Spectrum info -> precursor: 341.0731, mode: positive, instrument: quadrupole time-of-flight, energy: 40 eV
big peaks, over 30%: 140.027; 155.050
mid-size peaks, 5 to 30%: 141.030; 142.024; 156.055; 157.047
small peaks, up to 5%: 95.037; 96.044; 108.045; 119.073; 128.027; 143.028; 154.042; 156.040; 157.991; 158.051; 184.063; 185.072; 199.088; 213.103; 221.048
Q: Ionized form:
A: [M+H]+
Q: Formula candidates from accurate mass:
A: C12H20O7S2 (+2.3 ppm), C15H17ClN2O3S (+2.9 ppm), C24H8N2O (+6.4 ppm), C19H17O2PS (-8.4 ppm); 117 CHNOPSFCl formulas within 10 ppm
Q: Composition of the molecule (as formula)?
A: C15H17ClN2O3S
Q: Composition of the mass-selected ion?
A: C15H18ClN2O3S+
Q: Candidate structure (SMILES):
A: CCOc1ccncc1S(=O)(=O)N(CC)c1ccccc1Cl
Q: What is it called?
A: N-(2-chlorophenyl)-4-ethoxy-N-ethylpyridine-3-sulfonamide
